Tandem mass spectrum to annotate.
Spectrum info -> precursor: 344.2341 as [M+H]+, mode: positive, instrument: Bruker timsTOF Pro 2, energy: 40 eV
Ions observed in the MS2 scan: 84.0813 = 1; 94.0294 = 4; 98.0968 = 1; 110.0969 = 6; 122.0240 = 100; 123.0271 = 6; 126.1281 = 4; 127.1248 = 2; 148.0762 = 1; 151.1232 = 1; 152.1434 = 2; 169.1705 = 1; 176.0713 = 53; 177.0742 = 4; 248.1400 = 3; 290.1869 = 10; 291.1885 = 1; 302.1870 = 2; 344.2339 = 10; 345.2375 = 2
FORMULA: C20H29N3O2
SMILES: n1cc(C(=O)N2CCC3CCC(C2)N3C(C)C)ccc1OCC1CC1
NAME: 3-[6-(cyclopropylmethoxy)pyridine-3-carbonyl]-9-(propan-2-yl)-3,9-diazabicyclo[4.2.1]nonane
